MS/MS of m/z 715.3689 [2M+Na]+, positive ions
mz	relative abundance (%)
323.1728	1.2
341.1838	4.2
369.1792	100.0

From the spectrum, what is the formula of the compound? C19H26N2O4
Which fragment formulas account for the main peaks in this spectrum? 369.1792 C19H26N2NaO4+; 341.1838 C18H26N2NaO3+
Connectivity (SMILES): COc1ccccc1CN(C(=O)CN1CCCCC(O)C1=O)C1CC1
Putative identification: N-cyclopropyl-2-(3-hydroxy-2-oxoazepan-1-yl)-N-[(2-methoxyphenyl)methyl]acetamide
MS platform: Bruker timsTOF Pro 2
Energy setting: stepped 20/40/60 eV
CCS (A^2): 258.4
